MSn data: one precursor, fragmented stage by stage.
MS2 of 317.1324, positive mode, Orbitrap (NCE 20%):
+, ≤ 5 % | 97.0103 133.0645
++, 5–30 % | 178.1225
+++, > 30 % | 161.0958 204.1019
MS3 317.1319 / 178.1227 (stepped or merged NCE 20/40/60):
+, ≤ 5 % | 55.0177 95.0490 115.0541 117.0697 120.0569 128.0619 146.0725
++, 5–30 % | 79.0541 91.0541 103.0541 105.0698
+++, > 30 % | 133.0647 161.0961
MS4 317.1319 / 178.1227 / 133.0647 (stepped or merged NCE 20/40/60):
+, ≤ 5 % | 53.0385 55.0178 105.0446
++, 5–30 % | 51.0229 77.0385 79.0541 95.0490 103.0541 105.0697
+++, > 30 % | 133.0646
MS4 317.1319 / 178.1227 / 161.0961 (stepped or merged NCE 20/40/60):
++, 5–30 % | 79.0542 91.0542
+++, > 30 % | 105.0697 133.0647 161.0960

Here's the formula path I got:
C17H21N2O2S+, minus C6H5NOS gives C11H16NO+, minus C2H7N gives C9H9O+
C17H21N2O2S+, minus C6H5NOS gives C11H16NO+, minus H3N gives C11H13O+
In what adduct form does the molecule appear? [M+H]+
Give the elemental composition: C17H20N2O2S
Which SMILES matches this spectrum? c1cc(CC(C)NC(=O)NCc2cccs2)cc2c1OCC2
